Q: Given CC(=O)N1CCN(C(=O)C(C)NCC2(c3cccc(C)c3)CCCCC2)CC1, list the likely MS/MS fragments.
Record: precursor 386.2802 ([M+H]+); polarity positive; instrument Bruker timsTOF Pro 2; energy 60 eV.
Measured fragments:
- LOW ABUNDANCE (≤ 5 %): 95.0867 [C7H11+], 119.0861 [C9H11+], 129.1027 [C6H13N2O+]
- LESS ABUNDANT (5–30 %): 77.0390 [C6H5+], 79.0545 [C6H7+], 87.0920 [C4H11N2+], 103.0551 [C8H7+]
- ABUNDANT (> 30 %): 105.0708 [C8H9+]
